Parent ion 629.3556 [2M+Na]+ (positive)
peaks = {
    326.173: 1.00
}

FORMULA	C18H25NO3
FRAGMENTS	326.173 C18H25NNaO3+
INSTRUMENT	Bruker timsTOF Pro 2
COLLISION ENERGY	40 eV
CCS	241.7
